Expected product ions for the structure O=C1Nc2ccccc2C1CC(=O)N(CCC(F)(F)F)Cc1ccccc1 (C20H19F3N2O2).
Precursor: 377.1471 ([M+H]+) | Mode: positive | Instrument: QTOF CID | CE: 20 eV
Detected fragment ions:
MZ, abundance [%], label
91.055, 63, 
146.061, 21, 
174.056, 8, C10H8NO2+
204.101, 27, C10H13F3N+
236.108, 57, 
264.103, 22, C17H14NO2+
359.138, 5, C20H18F3N2O+
377.148, 100, C20H20F3N2O2+
CCS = 182.4
